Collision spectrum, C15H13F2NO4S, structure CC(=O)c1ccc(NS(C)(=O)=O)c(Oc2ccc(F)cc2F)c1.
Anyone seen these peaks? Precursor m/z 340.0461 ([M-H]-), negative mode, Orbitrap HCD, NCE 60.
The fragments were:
(199.0435 100) (78.9857 79) (63.9623 77) (194.0608 51) (242.0616 49) (200.0513 27) (212.0714 14) (240.0662 11) (213.0591 8) (180.0452 7) (241.0538 6) (222.0555 6) (221.0476 6) (152.0506 5) (202.0306 4) (179.0374 4) (170.0612 3) (41.0031 3)
